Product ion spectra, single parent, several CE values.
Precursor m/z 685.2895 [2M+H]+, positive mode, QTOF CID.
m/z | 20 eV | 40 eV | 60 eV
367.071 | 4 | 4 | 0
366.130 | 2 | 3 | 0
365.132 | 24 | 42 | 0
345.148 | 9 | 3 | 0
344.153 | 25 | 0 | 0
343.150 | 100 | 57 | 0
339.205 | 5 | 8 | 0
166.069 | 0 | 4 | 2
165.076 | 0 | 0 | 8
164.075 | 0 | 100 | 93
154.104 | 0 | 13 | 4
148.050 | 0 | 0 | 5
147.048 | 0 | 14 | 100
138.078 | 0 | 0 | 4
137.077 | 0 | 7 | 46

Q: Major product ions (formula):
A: 164.075 C6H14NO2S+, 137.077 C9H10F+
Q: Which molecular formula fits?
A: C16H23FN2O3S
Q: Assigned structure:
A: Cc1cc(F)ccc1CCNC(=O)NCC1CCS(=O)(=O)CC1
